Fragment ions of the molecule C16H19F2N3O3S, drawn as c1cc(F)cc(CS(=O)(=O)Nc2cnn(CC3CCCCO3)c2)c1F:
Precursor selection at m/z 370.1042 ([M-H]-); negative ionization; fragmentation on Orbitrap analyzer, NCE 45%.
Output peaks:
{{61.9700, 0.15}, {61.9877, 0.04}, {63.9618, 1.00}, {79.9567, 0.11}, {113.0202, 0.12}, {176.0621, 0.21}, {242.0595, 0.02}, {243.0674, 0.12}, {302.1300, 0.08}}
